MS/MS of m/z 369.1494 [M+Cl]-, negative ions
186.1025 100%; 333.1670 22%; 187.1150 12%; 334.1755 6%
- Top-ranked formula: C20H22N4O
- Calculated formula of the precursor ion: C20H22ClN4O-
- Give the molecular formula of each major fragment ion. 186.1025 C11H12N3-
- Which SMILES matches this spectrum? CC(NC(=O)NCCc1ccccc1)c1nc(-c2ccccc2)c[nH]1
- Compound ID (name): 3-[1-(4-phenyl-1H-imidazol-2-yl)ethyl]-1-(2-phenylethyl)urea
- Instrument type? Bruker timsTOF Pro 2
- CE: 20 eV
- Collision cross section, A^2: 192.2
